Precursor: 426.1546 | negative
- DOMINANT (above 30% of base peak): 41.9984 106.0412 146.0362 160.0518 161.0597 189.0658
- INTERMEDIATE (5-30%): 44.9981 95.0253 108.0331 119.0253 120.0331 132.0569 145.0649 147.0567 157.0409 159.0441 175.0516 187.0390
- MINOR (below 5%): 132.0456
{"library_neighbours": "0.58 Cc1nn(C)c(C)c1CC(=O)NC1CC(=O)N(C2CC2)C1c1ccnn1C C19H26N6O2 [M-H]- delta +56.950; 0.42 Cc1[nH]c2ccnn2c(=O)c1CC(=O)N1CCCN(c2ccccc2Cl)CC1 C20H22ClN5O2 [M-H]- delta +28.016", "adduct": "[M+HCOO]-", "neutral_mass": "381.1549", "formula": "C18H19N7O3", "rdbe": "13", "smiles": "COc1ccc(NC(=O)NCc2cccc(C(N)=O)c2)cc1-n1nnnc1C", "instrument": "Orbitrap ID-X", "collision_energy": "60% (normalized)"}
